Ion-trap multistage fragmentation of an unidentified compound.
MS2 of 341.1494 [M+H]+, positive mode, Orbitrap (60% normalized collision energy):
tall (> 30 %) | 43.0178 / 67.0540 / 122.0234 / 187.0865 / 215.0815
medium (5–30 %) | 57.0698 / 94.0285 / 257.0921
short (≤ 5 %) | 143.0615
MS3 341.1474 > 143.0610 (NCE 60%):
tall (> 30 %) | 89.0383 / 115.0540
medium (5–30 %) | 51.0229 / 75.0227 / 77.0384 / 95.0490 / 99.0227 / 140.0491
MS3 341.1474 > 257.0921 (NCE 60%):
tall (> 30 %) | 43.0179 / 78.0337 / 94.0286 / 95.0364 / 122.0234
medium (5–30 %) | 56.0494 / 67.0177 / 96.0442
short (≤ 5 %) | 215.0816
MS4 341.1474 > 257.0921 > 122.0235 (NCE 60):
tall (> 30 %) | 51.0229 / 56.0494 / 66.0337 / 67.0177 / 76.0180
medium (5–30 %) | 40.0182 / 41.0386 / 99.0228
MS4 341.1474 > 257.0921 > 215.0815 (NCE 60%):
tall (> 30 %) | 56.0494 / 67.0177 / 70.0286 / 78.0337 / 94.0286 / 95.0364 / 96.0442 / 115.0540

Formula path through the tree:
C19H21N2O4+ -(C10H14O4)-> C9H7N2+
C19H21N2O4+ -(C5H8O)-> C14H13N2O3+ -(C8H9NO)-> C6H4NO2+
C19H21N2O4+ -(C5H8O)-> C14H13N2O3+ -(C2H2O)-> C12H11N2O2+
{"formula": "C19H20N2O4", "smiles": "CC(=O)c1ccc(NC(=O)c2ccnc(OC3CCOCC3)c2)cc1"}
